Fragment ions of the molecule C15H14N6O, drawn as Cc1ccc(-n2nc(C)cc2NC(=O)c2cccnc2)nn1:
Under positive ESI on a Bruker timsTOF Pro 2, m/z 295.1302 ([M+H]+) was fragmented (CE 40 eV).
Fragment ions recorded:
(78.035 999)
(93.045 28)
(105.046 33)
(106.029 835)
(132.056 26)
(173.083 37)
(185.083 624)
(216.089 175)
(277.120 53)
CCS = 175.2
